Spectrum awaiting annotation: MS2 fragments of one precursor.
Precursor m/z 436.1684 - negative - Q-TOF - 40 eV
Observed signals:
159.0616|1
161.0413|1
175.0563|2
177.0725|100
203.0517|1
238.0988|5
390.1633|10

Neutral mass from [M+HCOO]-: 436.1684 - 44.9982 = 391.1702 Da.
The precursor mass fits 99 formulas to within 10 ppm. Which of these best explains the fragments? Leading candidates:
C16H22FN9S -0.2 ppm, 100%
C20H23F2N3O3 -1.4 ppm, 100%
C23H22FN3O2 +1.5 ppm, 100%
C18H23ClFN7 +3.7 ppm, 100%
Equally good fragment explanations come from C23H22FN3O2 and C16H22FN9S. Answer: C23H22FN3O2, with +1.5 ppm error and RDBE 14.
My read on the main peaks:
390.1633 C23H21FN3O2-, loss of formic acid from the adduct (CH2O2)
238.0988 C14H12N3O-, loss of C10H11FO3
177.0725 C11H10FO-, loss of C13H13N3O3
Fragments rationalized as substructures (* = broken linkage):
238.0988 *CC(*)C(=O)NCc1cccc(Cn2ccnc2)c1
177.0725 *C1CC12CCOc1ccc(F)cc12
The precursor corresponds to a C23H22FN3O2 species with structure O=C(NCc1cccc(Cn2ccnc2)c1)C1CC12CCOc1ccc(F)cc12.
